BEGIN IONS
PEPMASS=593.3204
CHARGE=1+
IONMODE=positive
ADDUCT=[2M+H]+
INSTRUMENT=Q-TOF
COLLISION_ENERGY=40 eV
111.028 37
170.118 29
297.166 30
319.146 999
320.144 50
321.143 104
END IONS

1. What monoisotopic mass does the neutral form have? 296.1558
2. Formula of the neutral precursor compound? C15H24N2O2S
3. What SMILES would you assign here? COCC1CCCN(C(=O)NCc2ccc(C)s2)CC1
